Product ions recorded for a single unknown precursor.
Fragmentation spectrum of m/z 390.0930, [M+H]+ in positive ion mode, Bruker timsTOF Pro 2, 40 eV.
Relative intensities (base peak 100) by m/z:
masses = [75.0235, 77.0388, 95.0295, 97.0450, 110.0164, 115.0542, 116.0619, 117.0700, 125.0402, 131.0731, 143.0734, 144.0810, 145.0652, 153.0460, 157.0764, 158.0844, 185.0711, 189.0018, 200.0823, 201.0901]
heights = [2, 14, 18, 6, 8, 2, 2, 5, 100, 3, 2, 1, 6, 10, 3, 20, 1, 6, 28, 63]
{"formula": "C18H16FN3O4S", "smiles": "n1nc(-c2ccc3c(c2)CCC3)oc1NS(=O)(=O)c1ccc(F)c(OC)c1"}
